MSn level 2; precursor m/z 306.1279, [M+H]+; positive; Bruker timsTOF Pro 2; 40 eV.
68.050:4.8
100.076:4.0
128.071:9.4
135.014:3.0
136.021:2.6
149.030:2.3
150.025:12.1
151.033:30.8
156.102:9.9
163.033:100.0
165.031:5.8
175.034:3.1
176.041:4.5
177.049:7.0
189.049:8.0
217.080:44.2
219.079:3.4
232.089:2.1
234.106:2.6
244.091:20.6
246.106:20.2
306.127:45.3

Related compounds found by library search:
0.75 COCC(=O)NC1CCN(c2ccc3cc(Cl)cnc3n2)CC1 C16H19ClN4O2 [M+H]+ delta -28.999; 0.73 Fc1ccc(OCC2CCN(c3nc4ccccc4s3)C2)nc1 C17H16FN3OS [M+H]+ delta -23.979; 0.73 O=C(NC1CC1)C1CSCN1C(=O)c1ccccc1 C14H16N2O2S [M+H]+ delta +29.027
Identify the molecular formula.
C15H19N3O2S
Fragment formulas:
217.080 C12H13N2S+; 163.033 C8H7N2S+; 151.033 C7H7N2S+
Putative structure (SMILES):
COCC(=O)N1CCC(Nc2ccnc3ccsc23)CC1
